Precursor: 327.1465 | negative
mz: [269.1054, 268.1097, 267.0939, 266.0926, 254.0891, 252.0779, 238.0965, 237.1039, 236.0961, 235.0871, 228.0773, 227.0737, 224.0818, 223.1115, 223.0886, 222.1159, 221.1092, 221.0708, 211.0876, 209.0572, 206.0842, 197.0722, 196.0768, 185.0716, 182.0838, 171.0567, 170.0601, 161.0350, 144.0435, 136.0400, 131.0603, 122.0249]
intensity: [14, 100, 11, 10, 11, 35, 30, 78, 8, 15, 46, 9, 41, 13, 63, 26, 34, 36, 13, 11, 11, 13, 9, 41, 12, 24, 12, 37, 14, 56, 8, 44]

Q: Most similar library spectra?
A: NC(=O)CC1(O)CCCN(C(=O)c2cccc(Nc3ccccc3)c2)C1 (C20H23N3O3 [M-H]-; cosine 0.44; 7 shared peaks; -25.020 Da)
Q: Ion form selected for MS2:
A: [M-H]-
Q: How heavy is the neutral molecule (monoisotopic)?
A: 328.1535
Q: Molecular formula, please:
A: C17H20N4O3
Q: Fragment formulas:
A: 268.1097 C15H14N3O2-; 237.1039 C15H13N2O-; 223.0886 C14H11N2O-
Q: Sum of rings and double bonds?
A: 10
Q: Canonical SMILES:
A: O=[N+]([O-])c1ccc(CN2CCc3nc[nH]c3C23CCOCC3)cc1
Q: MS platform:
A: Bruker timsTOF Pro 2
Q: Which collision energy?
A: 60 eV
Q: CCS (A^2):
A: 184.0
